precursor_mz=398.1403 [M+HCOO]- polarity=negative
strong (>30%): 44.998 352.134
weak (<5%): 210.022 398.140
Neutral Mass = 353.1409
Candidate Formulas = C13H21F6NO3 (-1.3 ppm), C16H23N3O4S (+3.3 ppm), C19H20ClN5 (+3.9 ppm); 32 CHNOPSFCl formulas within 5 ppm
Formula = C16H23N3O4S
Rdbe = 7
Smiles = CC(CN1CCCC1=O)NC(=O)NCc1ccc(S(C)(=O)=O)cc1
Name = 1-[(4-methanesulfonylphenyl)methyl]-3-[1-(2-oxopyrrolidin-1-yl)propan-2-yl]urea
Instrument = Orbitrap ID-X
Collision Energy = 20% (normalized)
